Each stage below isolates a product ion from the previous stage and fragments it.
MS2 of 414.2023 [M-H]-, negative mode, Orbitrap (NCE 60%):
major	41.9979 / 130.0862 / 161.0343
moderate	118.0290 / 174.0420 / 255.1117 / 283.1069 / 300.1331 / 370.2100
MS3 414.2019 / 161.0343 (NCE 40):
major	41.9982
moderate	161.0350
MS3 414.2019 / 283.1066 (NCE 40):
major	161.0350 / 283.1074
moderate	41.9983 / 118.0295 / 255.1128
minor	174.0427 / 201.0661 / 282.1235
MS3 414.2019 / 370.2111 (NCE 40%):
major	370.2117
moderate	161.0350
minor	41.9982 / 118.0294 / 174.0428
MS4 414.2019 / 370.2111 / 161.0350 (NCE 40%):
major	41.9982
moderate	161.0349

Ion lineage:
C22H28N3O5-, minus C6H13NO2 gives C16H15N2O3-
C22H28N3O5-, minus CO2 gives C21H28N3O3-, minus C13H23NO gives C8H5N2O2-
Question: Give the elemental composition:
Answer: C22H29N3O5
Question: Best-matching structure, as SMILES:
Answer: CC(C)CC(NC(=O)C1CCC(Cn2c(=O)[nH]c3ccccc3c2=O)CC1)C(=O)O
